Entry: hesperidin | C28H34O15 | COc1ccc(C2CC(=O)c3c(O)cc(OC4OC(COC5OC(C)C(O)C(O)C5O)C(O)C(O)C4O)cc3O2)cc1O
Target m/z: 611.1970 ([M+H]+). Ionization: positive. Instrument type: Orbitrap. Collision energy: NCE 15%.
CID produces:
303.0865 100%
129.0542 7%
85.0280 6%
345.0971 5%
147.0650 4%
413.1235 3%
465.1393 3%
431.1341 2%
449.1448 2%
369.0967 2%
71.0487 2%
